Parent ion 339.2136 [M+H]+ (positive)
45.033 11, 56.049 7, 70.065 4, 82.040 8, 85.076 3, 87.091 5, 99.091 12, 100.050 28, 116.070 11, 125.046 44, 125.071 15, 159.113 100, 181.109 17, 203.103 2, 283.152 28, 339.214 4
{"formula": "C15H26N6O3", "smiles": "COCC(=O)N1CCN(C(=O)NCc2ncnn2C(C)(C)C)CC1", "instrument": "Orbitrap ID-X", "collision_energy": "NCE 20/30/60 merged"}
